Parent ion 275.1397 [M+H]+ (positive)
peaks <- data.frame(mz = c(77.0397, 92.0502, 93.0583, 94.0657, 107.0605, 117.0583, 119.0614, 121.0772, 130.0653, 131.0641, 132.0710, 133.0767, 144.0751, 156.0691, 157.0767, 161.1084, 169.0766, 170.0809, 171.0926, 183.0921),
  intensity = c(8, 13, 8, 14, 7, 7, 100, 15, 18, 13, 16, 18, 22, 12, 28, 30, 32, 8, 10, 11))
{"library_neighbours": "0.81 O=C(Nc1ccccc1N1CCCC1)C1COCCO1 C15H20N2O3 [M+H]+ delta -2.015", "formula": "C15H18N2O3", "precursor_ion": "C15H19N2O3+", "fragments": "169.0766 C11H9N2+, 161.1084 C10H13N2+, 157.0767 C10H9N2+, 133.0767 C8H9N2+, 132.0710 C8H8N2+, 130.0653 C9H8N+, 121.0772 C7H9N2+, 119.0614 C7H7N2+", "smiles": "O=C(O)C1CC1C(=O)Nc1ccccc1N1CCCC1", "instrument": "Bruker timsTOF Pro 2", "collision_energy": "60 eV", "ccs": "166.5"}
